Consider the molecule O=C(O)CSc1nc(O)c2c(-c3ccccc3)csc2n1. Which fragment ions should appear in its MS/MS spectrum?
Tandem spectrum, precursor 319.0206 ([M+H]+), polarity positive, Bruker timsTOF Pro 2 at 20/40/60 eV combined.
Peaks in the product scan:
30-100%: 214.0325	273.0153 [C13H9N2OS2+]	301.0103 [C14H9N2O2S2+] | 5-30%: 115.0550	158.0188	172.0221	184.0223	186.0141	186.0378	196.0220 [C12H6NS+]	243.9891 [C12H6NOS2+]	319.0211 [C14H11N2O3S2+]
